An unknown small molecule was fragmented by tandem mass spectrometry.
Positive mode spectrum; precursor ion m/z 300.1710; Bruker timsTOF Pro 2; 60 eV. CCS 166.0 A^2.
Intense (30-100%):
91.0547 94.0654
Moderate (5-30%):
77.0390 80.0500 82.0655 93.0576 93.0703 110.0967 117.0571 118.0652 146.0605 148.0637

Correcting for [M+H]+, the parent compound comes out at 300.1710 - 1.0073 = 299.1637 Da.
Filtering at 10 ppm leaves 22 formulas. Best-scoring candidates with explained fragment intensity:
C17H21N3O2 +1.2 ppm, 97%
C12H22ClN7 +4.0 ppm, 93%
C10H18FN9O +6.3 ppm, 100%
Parsimony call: C17H21N3O2 (+1.2 ppm, RDBE 9) beats C10H18FN9O, which covers the fragments equally but needs more heteroatom kinds.
Fragment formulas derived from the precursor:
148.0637 C8H8N2O+, loss of C9H14NO
146.0605 C9H8NO+, loss of C8H14N2O
110.0967 C7H12N+, loss of C10H10N2O2
94.0654 C6H8N+, loss of C11H14N2O2
93.0576 C6H7N+, loss of C11H15N2O2
91.0547 C7H7+, loss of C10H15N3O2
82.0655 C5H8N+, loss of C12H14N2O2
80.0500 C5H6N+, loss of C12H16N2O2
77.0390 C6H5+, loss of C11H17N3O2; phenyl
Annotation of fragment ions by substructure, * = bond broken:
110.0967 *C1CC2CCC1NC2
94.0654 *CC1CCC(*)NC1
91.0547 *c1ccccc1C
82.0655 *C1CCC(*)NC1
The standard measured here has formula C17H21N3O2 and structure Cc1ccccc1OCc1noc(C2CC3CCC2NC3)n1.
